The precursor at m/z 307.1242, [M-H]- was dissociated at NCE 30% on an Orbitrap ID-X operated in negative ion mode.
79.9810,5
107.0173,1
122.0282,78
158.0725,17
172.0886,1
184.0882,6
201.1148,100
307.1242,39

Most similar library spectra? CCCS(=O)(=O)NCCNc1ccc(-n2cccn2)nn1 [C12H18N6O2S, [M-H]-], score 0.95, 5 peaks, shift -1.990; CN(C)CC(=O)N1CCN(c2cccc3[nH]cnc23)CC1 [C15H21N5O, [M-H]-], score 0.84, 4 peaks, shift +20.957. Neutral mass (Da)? 308.1307. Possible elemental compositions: C15H26Cl2O2 (+1.6 ppm), C8H19F3N4O5 (+2.3 ppm), C14H20N4O2S (+2.5 ppm), C11H18F6N2O (-2.8 ppm), C19H17FN2O (-3.3 ppm); 16 CHNOPSFCl formulas within 5 ppm. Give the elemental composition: C14H20N4O2S. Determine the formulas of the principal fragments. 201.1148 C11H13N4-, 158.0725 C9H8N3-, 122.0282 C3H8NO2S-. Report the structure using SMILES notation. CCCS(=O)(=O)N1CCN(c2nc3ccccc3[nH]2)CC1.
